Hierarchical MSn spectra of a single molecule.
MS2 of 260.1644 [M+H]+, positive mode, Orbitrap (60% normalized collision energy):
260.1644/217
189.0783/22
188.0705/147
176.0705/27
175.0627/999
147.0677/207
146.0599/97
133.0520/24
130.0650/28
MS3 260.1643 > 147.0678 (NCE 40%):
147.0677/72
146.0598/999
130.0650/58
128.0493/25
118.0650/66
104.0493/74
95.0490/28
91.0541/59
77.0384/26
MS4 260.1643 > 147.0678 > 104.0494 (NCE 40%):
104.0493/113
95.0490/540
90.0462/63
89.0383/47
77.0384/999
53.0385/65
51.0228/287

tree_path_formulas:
C16H22NO2+ -(C7H13O)-> C9H9NO+ -(C2H3O)-> C7H6N+
formula: C16H21NO2
smiles: CCCCCCCc1[nH]c2ccccc2c(=O)c1O
name: 2-HEPTYL-3-HYDROXY-4-QUINOLONE
reported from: Pseudomonas aeruginosa
